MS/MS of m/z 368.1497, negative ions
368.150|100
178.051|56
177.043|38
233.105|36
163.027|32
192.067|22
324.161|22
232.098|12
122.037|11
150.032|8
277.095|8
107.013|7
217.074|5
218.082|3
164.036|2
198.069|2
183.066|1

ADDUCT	[M-H]-
FORMULA	C21H23NO5
SMILES	COc1cc(C(=O)N2CCCC(C(=O)O)C2)ccc1OCc1ccccc1
INSTRUMENT	Bruker timsTOF Pro 2
COLLISION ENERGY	stepped 20/40/60 eV
CCS	198.5
